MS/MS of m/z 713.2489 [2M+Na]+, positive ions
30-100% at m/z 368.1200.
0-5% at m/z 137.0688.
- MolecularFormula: C15H18F3N3O3
- Suggested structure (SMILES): NC(=O)C1CCN(C(=O)NCCc2ccc(OC(F)(F)F)cc2)C1
- Identity: N1-{2-[4-(trifluoromethoxy)phenyl]ethyl}pyrrolidine-1,3-dicarboxamide
- Instrument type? Bruker timsTOF Pro 2
- Which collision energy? stepped 20/40/60 eV
- Collision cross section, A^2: 241.9
